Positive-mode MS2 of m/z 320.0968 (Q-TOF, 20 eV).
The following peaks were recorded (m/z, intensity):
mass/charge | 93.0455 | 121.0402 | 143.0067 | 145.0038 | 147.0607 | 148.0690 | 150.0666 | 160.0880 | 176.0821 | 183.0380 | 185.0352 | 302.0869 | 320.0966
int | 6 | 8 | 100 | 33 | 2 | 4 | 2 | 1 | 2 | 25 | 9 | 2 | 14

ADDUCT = [M+H]+
PRECURSOR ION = C16H16ClFN3O+
FRAGMENTS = 183.0380 C10H9ClF+; 148.0690 C10H9F+; 143.0067 C7H5ClF+; 121.0402 C6H5N2O+
FORMULA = C16H15ClFN3O
RDBE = 10
SMILES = Cc1cnc(C(=O)N(Cc2c(F)cccc2Cl)C2CC2)cn1
NAME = N-[(2-chloro-6-fluorophenyl)methyl]-N-cyclopropyl-5-methylpyrazine-2-carboxamide
